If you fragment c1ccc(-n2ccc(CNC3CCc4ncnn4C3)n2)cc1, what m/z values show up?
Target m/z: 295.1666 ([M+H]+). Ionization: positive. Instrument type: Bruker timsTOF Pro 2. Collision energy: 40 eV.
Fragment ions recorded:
157.0766 = 100 "C10H9N2+"
130.0659 = 15
117.0577 = 9
116.0499 = 5
77.0397 = 3 "C6H5+"
103.0556 = 2
Ion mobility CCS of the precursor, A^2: 166.8
